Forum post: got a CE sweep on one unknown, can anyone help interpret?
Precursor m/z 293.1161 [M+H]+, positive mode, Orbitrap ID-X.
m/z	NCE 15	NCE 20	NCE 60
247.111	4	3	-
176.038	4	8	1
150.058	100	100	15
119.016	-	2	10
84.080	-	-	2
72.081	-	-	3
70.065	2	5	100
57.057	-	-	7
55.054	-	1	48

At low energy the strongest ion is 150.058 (C5H12NO2S+), but at high energy 70.065 (C4H8N+) outgrows it.
FRAGMENTS	150.058 C5H12NO2S+, 70.065 C4H8N+, 55.054 C4H7+
FORMULA	C11H20N2O5S
SMILES	CC(C)C(NC(=O)N(C)C1CCS(=O)(=O)C1)C(=O)O
